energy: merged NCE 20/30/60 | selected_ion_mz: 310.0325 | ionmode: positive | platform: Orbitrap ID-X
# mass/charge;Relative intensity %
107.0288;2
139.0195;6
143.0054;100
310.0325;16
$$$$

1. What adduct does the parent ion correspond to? [M+H]+
2. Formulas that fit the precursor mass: C12H9ClFN5S (+0.3 ppm), C14H6F3NO4 (+1.1 ppm), C11H11Cl2F2N3O (+1.6 ppm), C9H4FN7O5 (-1.8 ppm), C10H16NO4PS2 (-2.0 ppm); 35 CHNOPSFCl formulas within 5 ppm
3. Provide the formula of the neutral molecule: C12H9ClFN5S
4. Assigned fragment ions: 143.0054 C7H5ClF+
5. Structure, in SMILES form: Cn1nnc2c(SCc3c(F)cccc3Cl)ncnc21
